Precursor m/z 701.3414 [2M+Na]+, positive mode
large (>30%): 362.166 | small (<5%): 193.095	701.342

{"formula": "C17H23F2N3O2", "fragments": "193.095 C8H14N2NaO2+", "smiles": "CC(C)(C)C(=O)NCCNC(=O)N1CCc2c(F)ccc(F)c2C1", "instrument": "Bruker timsTOF Pro 2", "collision_energy": "20/40/60 eV combined", "ccs": "255.6"}
